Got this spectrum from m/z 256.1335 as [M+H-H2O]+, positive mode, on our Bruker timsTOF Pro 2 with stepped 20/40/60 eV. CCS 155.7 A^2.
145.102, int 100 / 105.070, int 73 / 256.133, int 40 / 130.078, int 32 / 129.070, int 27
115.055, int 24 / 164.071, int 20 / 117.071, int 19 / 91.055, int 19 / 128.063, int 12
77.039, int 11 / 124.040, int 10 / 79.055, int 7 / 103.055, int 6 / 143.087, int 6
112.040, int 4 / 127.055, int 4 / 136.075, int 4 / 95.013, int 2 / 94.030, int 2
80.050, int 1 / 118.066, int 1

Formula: C16H19NO3
Smiles: Cc1ccccc1C1CCCN1C(=O)C1CC1C(=O)O
